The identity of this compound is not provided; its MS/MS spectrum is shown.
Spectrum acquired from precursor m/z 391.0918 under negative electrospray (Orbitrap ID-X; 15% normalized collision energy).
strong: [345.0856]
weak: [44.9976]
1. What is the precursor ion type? [M+HCOO]-
2. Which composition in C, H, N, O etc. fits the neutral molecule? C18H13F3N2O2
3. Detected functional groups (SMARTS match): amide; benzene ring; pyridine; furan; trifluoromethyl
4. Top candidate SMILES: O=C(NCc1ccc(-c2ccco2)nc1)c1cccc(C(F)(F)F)c1
